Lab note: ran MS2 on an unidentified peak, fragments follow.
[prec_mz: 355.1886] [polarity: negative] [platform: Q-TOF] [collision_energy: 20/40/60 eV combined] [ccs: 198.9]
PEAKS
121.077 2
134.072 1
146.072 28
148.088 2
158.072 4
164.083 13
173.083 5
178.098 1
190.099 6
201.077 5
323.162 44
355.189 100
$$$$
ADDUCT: [M-H]-
NEUTRAL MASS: 356.1961
PRECURSOR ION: C18H23N6O2-
NEUTRAL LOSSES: CH4O (methanol) to 323.162
FORMULA: C18H24N6O2
GROUPS: amide, methoxy, pyrrolidine
SMILES: CCc1nnc(C)cc1C(=O)N1CC(OC)CC1c1nc(C2CC2)n[nH]1
